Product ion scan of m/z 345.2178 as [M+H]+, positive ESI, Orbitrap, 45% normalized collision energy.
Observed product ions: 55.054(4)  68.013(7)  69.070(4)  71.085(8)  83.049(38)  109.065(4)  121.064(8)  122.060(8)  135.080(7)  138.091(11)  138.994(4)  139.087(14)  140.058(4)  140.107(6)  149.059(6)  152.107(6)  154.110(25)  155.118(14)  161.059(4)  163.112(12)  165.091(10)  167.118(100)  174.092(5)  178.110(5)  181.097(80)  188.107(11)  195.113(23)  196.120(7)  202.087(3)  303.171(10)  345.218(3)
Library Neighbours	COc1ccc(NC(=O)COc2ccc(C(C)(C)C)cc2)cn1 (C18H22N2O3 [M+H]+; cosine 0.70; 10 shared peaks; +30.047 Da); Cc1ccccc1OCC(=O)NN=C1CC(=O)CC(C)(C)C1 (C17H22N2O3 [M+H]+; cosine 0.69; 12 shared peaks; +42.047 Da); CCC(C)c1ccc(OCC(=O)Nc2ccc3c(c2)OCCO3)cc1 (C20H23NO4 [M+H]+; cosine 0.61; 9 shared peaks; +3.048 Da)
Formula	C20H28N2O3
Smiles	O=C(COc1cc(C)ccc1C(C)C)NN=C1CC(=O)CC(C)(C)C1
